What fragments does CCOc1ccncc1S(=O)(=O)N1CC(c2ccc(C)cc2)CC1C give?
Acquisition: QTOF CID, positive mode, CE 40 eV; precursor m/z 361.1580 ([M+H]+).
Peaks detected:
201.0333:12 175.0178:24 174.1285:50[C12H16N+] 160.1146:30 159.1173:83[C12H15+] 157.9911:100[C5H4NO3S+] 146.0972:14[C10H12N+] 144.0937:30[C11H12+] 133.0891:29[C9H11N+] 131.0857:45[C10H11+] 117.0703:17[C9H9+] 105.0703:78[C8H9+]
Collision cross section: 189.1
